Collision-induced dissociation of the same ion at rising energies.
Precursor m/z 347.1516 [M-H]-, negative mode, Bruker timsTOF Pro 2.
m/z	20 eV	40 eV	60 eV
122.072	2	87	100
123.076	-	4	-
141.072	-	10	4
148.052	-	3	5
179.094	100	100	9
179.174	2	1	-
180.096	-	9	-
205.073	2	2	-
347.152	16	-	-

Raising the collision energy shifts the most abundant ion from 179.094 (C8H11N4O-) to 122.072 (C6H8N3-).
Fragments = 179.094 C8H11N4O-, 141.072 C11H9-, 122.072 C6H8N3-
Formula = C20H20N4O2
Smiles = O=C(Cc1cccc2ccccc12)NCC(=O)Nc1cc(C2CC2)n[nH]1
